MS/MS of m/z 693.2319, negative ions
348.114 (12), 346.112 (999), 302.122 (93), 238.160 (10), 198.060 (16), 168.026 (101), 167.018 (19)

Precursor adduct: [2M-H]-. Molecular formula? C18H21NO4S. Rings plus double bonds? 9. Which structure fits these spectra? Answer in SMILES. Cc1cc(C)cc(N(C)S(=O)(=O)c2ccc(CCC(=O)O)cc2)c1. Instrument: Bruker timsTOF Pro 2. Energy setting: 40 eV. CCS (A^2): 253.6.
